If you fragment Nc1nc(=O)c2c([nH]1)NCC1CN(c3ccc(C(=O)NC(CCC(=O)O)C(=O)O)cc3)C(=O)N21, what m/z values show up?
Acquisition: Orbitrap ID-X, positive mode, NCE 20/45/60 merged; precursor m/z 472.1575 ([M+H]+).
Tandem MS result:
(132.0444,98) "C8H6NO+"|(139.0614,291) "C5H7N4O+"|(158.0600,95) "C10H8NO+"|(178.0725,145) "C7H8N5O+"|(282.0989,172) "C14H12N5O2+"|(297.1097,364) "C14H13N6O2+"|(325.1044,999) "C15H13N6O3+"|(472.1574,450) "C20H22N7O7+"
